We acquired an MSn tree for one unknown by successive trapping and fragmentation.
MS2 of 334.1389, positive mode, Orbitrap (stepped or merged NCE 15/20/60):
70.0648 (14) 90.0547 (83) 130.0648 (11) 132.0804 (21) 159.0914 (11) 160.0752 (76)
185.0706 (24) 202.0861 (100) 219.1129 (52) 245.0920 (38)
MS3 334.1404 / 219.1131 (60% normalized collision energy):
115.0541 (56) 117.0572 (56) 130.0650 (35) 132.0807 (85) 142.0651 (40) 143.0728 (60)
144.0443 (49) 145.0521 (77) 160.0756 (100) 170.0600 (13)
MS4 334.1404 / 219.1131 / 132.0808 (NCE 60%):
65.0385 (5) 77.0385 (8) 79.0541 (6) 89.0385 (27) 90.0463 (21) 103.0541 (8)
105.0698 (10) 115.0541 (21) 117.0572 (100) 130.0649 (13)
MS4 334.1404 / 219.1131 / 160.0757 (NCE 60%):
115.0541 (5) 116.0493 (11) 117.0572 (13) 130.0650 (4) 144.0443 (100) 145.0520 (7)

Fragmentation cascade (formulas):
C16H20N3O5+, minus C4H5NO3 gives C12H15N2O2+, minus C3H5NO2 gives C9H10N+
C16H20N3O5+, minus C4H5NO3 gives C12H15N2O2+, minus C2H5NO gives C10H10NO+
Adduct	[M+H]+
Formula	C16H19N3O5
Smiles	C(c1c[nH]c2ccccc12)C(NC(=O)NCC(=O)OC)C(=O)OC
